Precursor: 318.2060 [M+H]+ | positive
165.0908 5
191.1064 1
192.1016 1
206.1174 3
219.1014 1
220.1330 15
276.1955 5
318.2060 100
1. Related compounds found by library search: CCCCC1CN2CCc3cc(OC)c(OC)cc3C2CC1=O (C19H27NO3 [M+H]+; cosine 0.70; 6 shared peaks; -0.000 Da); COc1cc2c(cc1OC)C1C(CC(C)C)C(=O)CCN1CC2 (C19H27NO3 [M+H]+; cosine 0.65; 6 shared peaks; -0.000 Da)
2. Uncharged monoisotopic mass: 317.1991
3. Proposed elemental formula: C19H27NO3
4. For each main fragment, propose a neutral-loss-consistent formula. 276.1955 C17H26NO2+; 220.1330 C13H18NO2+; 165.0908 C10H13O2+
5. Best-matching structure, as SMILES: COc1cc2c(cc1OC)C1CC(=O)C(CC(C)C)CN1CC2
6. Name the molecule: Tetrabenazine
7. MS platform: Orbitrap ID-X
8. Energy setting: NCE 20%
